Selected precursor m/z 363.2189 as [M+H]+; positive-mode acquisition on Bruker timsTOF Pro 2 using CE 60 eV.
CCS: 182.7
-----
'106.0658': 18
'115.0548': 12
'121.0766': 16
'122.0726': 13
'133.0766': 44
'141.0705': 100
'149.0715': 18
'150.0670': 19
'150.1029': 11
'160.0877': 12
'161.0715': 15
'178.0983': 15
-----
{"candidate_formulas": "C22H26N4O (+2.7 ppm), C21H30O5 (+6.3 ppm), C11H28F2N6O5 (+7.5 ppm); 36 CHNOPSFCl formulas within 10 ppm", "formula": "C22H26N4O", "precursor_ion": "C22H27N4O+", "fragments": "150.0670 C7H8N3O+, 141.0705 C11H9+, 133.0766 C8H9N2+", "smiles": "CC(Cc1ccc2ccccc2c1)NC(=O)c1c[nH]nc1C1CCCNC1", "name": "N-[1-(naphthalen-2-yl)propan-2-yl]-3-(piperidin-3-yl)-1H-pyrazole-4-carboxamide"}
